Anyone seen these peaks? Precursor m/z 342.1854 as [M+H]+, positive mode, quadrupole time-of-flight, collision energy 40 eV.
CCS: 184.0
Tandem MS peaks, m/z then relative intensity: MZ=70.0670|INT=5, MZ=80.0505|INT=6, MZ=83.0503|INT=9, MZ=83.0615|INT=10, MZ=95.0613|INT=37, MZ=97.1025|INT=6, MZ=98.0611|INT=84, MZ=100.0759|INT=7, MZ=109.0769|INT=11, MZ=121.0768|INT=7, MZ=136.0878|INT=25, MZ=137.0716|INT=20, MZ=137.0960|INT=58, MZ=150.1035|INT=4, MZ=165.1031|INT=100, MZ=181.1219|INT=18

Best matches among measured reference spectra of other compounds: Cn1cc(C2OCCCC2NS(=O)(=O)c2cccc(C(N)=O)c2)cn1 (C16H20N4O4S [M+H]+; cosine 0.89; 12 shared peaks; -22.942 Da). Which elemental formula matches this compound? C16H27N3O3S. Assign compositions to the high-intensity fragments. 165.1031 C9H13N2O+; 98.0611 C5H8NO+; 95.0613 C5H7N2+. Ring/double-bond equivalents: 5. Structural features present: sulfonamide; pyrazole. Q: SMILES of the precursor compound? c1c(C2OCCCC2NS(=O)(=O)CC2CCCCC2)cnn1C.
